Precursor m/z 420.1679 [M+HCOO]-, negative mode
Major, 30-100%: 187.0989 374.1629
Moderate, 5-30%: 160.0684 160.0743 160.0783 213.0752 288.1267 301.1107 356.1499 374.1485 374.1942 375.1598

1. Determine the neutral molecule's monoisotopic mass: 375.1695
2. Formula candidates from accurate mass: C12H23FN9O2P (+0.2 ppm), C21H21N5O2 (+0.5 ppm), C15H27Cl2N7 (-2.1 ppm), C16H27FN3O4P (-7.0 ppm), C16H19F2N9 (-9.2 ppm); 70 CHNOPSFCl formulas within 10 ppm
3. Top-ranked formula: C21H21N5O2
4. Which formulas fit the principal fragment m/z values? 374.1629 C21H20N5O2-, 356.1499 C21H18N5O-, 288.1267 C17H14N5-, 187.0989 C10H11N4-, 160.0783 C10H10NO-
5. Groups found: amide, benzene ring
6. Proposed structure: CCc1n[nH]c(-c2ccccc2NC(=O)c2ccc(NC(=O)C3CC3)cc2)n1
7. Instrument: Bruker timsTOF Pro 2
8. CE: 40 eV
